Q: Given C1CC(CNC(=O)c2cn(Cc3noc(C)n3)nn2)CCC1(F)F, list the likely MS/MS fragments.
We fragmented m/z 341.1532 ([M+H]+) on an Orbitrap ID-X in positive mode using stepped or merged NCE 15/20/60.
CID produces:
[43.0177, 15], [56.0128, 43], [93.0696, 19], [96.0553, 17], [130.1026, 28], [150.1089, 27], [164.0455, 100], [251.1304, 20], [271.1368, 26], [293.1411, 19], [321.1469, 31], [341.1500, 18]
